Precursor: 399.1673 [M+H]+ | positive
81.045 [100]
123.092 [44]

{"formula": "C18H24F2N4O2S", "precursor_ion": "C18H25F2N4O2S+", "fragments": "123.092 C7H11N2+, 81.045 C4H5N2+", "name": "1-(3,5-difluorobenzenesulfonyl)-4-[(1-propyl-1H-pyrazol-4-yl)methyl]-1,4-diazepane", "smiles": "CCCn1cc(CN2CCCN(S(=O)(=O)c3cc(F)cc(F)c3)CC2)cn1", "instrument": "Bruker timsTOF Pro 2", "collision_energy": "60 eV", "ccs": "192.3"}
